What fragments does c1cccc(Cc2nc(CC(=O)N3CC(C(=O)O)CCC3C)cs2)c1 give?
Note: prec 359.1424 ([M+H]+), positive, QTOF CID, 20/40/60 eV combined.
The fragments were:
(91.0550; 17),
(98.0973; 13),
(126.0923; 13),
(144.1028; 23),
(188.0539; 50),
(216.0490; 5),
(234.0591; 5),
(359.1427; 100)
Ion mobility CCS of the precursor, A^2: 189.3
